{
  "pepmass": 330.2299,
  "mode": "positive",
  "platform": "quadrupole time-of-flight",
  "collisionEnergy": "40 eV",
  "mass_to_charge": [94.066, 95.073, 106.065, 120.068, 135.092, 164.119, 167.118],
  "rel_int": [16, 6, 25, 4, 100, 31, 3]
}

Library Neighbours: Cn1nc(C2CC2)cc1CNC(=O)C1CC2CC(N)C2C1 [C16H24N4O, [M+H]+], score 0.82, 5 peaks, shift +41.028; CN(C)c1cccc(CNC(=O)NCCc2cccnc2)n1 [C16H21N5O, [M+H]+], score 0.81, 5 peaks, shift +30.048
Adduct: [M+H]+
Candidate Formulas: C15H28FN5O2 (-0.2 ppm), C16H32N3O2P (-1.8 ppm), C18H27N5O (+3.2 ppm); 10 CHNOPSFCl formulas within 10 ppm
Formula: C18H27N5O
Name: N,N-dimethyl-6-[({[(2R,3S)-2-(1-methyl-1H-pyrazol-5-yl)oxan-3-yl]methyl}amino)methyl]pyridin-2-amine
Smiles: CN(C)c1cccc(CNCC2CCCOC2c2ccnn2C)n1
